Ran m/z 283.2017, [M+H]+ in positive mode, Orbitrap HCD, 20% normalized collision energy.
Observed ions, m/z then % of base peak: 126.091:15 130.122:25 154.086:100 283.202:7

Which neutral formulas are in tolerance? C15H26N2O3 (+0.3 ppm), C13H28F2N2S (+1.1 ppm), C8H26N8OS (-2.1 ppm), C12H27FN2O4 (-3.8 ppm), C9H27N6O2P (+3.9 ppm); 6 CHNOPSFCl formulas within 5 ppm. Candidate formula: C15H26N2O3. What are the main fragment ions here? 154.086 C8H12NO2+, 130.122 C7H16NO+, 126.091 C7H12NO+. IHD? 4. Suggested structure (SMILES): O=C1CCCCCN1CC(=O)N1CCCCC1CCO.
